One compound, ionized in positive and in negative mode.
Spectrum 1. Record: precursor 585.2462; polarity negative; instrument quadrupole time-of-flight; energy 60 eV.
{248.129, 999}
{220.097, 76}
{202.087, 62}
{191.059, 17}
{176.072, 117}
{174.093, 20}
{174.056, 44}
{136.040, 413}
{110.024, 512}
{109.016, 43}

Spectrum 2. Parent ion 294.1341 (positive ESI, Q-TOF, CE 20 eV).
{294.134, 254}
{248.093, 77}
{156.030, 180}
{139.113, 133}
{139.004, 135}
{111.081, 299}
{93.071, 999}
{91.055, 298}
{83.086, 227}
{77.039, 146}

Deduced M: 293.1267 from 585.2462 as [2M-H]-, 293.1268 from 294.1341 as [M+H]+.
- Anyone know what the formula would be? C15H19NO5
- What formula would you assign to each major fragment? from the [2M-H]- precursor, 248.129 C14H18NO3-, 220.097 C12H14NO3-, 176.072 C10H10NO2-, 136.040 C7H6NO2-, 110.024 C5H4NO2-
- In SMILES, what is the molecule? CCOC1CC(NC(=O)c2ccc(C(=O)O)o2)C12CCC2
